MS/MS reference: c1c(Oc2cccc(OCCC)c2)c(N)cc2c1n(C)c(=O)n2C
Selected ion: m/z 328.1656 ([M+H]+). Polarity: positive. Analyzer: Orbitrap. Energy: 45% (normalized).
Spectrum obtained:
abundant [30-100%]: 177.0897 [C9H11N3O+]
less abundant [5-30%]: 285.1111 [C15H15N3O3+] 286.1187 [C15H16N3O3+] 328.1654 [C18H22N3O3+]
low abundance [0-5%]: 162.0663 [C8H8N3O+] 271.0952 [C14H13N3O3+] 284.1035 [C15H14N3O3+] 313.1423 [C17H19N3O3+]
